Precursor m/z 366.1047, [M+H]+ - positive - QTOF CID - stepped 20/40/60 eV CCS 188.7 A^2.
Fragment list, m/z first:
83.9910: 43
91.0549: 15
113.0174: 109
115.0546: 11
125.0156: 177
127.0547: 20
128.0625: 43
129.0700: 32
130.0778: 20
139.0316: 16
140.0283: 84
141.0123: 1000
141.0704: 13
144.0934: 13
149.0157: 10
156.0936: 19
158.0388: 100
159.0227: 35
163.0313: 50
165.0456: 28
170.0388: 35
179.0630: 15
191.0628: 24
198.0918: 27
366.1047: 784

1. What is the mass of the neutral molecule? 365.0965
2. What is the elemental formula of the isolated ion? C17H21ClN3O2S+
3. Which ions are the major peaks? 141.0123 C5H5N2OS+; 125.0156 C7H6Cl+; 113.0174 C4H5N2S+
4. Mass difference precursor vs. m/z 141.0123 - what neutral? C12H16ClNO
5. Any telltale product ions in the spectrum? 125.0156 = chlorobenzyl
6. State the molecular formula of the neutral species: C17H20ClN3O2S
7. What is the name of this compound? N-{[4-(3-chlorophenyl)oxan-4-yl]methyl}-2-(methylamino)-1,3-thiazole-4-carboxamide
8. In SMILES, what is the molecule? CNc1nc(C(=O)NCC2(c3cccc(Cl)c3)CCOCC2)cs1
